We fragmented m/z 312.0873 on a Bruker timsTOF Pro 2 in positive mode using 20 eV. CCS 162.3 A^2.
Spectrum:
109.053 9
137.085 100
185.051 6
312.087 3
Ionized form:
[M+H]+
What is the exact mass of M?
311.0792
Give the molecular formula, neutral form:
C15H15F2NO2S
Exercise: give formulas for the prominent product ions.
185.051 C8H11NO2S+
Structure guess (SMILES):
CCOc1cccc(CS(=O)Cc2c(F)cccc2F)n1
